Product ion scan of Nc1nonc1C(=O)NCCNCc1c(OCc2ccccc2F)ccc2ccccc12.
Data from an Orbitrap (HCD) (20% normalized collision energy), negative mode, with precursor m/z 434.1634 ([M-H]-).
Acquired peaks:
84.020 = 100
57.009 = 11
61.988 = 5
